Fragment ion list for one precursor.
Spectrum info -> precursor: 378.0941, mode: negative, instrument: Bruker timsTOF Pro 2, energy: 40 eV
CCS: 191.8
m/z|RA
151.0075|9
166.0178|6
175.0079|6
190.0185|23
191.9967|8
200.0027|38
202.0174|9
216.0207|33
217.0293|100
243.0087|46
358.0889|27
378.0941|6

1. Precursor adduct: [M-H]-
2. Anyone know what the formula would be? C17H16ClF2N5O
3. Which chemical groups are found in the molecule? nitrile; urea; benzene ring; pyrazole; aryl chloride
4. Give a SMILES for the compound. N#Cc1cc(Cl)ccc1-n1ccc(NC(=O)N2CCCC(F)(F)CC2)n1
5. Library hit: N-[1-(4-chloro-2-cyanophenyl)-1H-pyrazol-3-yl]-4,4-difluoroazepane-1-carboxamide
